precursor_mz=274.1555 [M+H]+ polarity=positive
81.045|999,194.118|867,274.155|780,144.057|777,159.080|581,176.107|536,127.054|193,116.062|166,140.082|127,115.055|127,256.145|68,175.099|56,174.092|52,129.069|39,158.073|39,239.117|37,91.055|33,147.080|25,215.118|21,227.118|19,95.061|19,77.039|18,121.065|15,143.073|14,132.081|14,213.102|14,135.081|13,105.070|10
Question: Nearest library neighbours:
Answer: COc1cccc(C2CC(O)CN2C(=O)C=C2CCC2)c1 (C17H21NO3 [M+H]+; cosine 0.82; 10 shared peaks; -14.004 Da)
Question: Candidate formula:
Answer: C15H19N3O2
Question: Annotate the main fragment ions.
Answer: 194.118 C11H16NO2+, 176.107 C11H14NO+, 159.080 C11H11O+, 140.082 C6H10N3O+, 127.054 C10H7+, 116.062 C9H8+, 115.055 C9H7+, 81.045 C4H5N2+
Question: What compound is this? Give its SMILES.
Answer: c1ccc(OC)cc1C1CC(O)CN1Cc1c[nH]cn1
Question: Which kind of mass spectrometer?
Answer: Bruker timsTOF Pro 2
Question: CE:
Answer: 20/40/60 eV combined
Question: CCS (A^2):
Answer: 165.0
